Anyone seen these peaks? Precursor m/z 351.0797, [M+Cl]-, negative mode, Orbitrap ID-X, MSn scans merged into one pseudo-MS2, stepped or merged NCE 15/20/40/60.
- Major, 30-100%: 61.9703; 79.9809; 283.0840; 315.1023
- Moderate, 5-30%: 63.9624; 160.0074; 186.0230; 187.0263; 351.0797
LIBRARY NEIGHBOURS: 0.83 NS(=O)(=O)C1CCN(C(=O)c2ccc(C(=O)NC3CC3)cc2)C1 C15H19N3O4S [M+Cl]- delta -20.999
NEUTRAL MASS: 316.1093
FORMULA: C13H20N2O5S
PRECURSOR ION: C13H20ClN2O5S-
FRAGMENTS: 315.1023 C13H19N2O5S-; 79.9809 H2NO2S-; 61.9703 NOS-
NEUTRAL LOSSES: ClH (hydrogen chloride) to 315.1023
SMILES: CCC1(NC(=O)c2cc(S(N)(=O)=O)c(C)o2)CCOCC1
